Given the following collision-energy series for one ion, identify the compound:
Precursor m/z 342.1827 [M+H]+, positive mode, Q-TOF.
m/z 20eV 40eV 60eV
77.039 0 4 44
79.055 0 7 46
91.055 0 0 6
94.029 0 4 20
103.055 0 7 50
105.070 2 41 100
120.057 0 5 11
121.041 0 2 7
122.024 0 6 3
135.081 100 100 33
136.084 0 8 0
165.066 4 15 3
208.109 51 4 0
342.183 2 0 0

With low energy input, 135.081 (C9H11O+) is the prominent product ion; with high energy input, 105.070 (C8H9+) is.
- Fragmentation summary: 208.109 C10H14N3O2+; 165.066 C8H9N2O2+; 135.081 C9H11O+; 105.070 C8H9+; 103.055 C8H7+; 94.029 C5H4NO+; 79.055 C6H7+; 77.039 C6H5+
- Top-ranked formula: C19H23N3O3
- Identity: 6-{4-[1-(2-methoxyphenyl)ethyl]piperazine-1-carbonyl}-1,2-dihydropyridin-2-one
- Can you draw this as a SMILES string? c1ccc(C(=O)N2CCN(C(C)c3ccccc3OC)CC2)[nH]c1=O
